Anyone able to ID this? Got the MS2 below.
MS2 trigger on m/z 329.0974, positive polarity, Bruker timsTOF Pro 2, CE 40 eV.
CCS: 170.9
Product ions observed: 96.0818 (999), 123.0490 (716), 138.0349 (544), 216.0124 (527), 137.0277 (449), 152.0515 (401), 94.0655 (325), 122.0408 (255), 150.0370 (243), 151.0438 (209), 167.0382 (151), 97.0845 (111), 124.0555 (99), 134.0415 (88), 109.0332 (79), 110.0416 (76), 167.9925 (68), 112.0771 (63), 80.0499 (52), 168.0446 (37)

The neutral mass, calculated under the [M+H]+ assumption, is 329.0974 - 1.0073 = 328.0901 Da.
Mass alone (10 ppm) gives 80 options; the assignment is C14H17FN2O4S, error +2.5 ppm, RDBE 7.
Breaking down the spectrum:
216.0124 C8H7FNO3S+, loss of C6H11NO
152.0515 C8H7FNO+, loss of C6H11NO3S
138.0349 C7H5FNO+, loss of C7H13NO3S
96.0818 C6H10N+, loss of C8H8FNO4S
94.0655 C6H8N+, loss of C8H10FNO4S
Final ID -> CS(=O)(=O)Nc1ccc(F)cc1C(=O)N1CC(O)C2(CC2)C1 | C14H17FN2O4S
